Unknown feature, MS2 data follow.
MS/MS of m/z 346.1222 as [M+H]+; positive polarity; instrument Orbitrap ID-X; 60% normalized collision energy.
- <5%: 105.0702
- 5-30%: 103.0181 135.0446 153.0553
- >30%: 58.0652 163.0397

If [M+H]+ is correct, the neutral compound is 346.1222 - 1.0073 = 345.1149 Da.
Formula: C17H19N3O3S, +0.6 ppm, RDBE 10 (one of 37 candidates at 5 ppm).
Which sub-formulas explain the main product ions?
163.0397 C9H7O3+, loss of C8H13N3S
135.0446 C8H7O2+, loss of C9H13N3OS
103.0181 C7H3O+, loss of C10H17N3O2S
58.0652 C3H8N+, loss of C14H12N2O3S
Fragmentation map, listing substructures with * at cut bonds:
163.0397 *C(=O)c1ccc(C(=O)OC)cc1
135.0446 *c1ccc(C(=O)OC)cc1
Confirmed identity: METHYL 4-({5-ETHYL-4H,5H,6H,7H-[1,3]THIAZOLO[5,4-C]PYRIDIN-2-YL}CARBAMOYL)BENZOATE, C17H19N3O3S, CCN1CCc2nc(NC(=O)c3ccc(C(=O)OC)cc3)sc2C1
